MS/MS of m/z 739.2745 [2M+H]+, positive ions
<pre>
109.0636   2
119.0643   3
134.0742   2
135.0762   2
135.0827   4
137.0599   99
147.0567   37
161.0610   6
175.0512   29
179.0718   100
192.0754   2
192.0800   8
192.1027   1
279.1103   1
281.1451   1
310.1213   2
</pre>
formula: C19H19N3O5
groups: carboxylic acid, amide, methoxy, benzene ring, imidazole
smiles: COc1ccc(C(CC(=O)O)NC(=O)Cn2c(=O)[nH]c3ccccc32)cc1
name: 3-(4-methoxyphenyl)-3-[2-(2-oxo-2,3-dihydro-1H-1,3-benzodiazol-1-yl)acetamido]propanoic acid
instrument: Bruker timsTOF Pro 2
collision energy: 60 eV
ccs: 269.8
